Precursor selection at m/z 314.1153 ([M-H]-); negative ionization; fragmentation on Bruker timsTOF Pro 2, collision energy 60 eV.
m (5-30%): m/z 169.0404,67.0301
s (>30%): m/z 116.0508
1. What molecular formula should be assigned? C16H17N3O4
2. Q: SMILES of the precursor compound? O=C(O)CC1CN(C(=O)c2ccccc2-n2cccn2)CCO1
